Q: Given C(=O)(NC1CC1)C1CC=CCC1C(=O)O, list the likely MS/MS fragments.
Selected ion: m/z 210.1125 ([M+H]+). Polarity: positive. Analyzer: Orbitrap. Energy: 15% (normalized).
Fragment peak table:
m/z (Th): 58.0651; 79.0542; 153.0547; 192.1020; 210.1127
Rel. Int.: 354; 42; 91; 999; 112
ann: C3H8N+; C6H7+; C8H9O3+; C11H14NO2+; C11H16NO3+
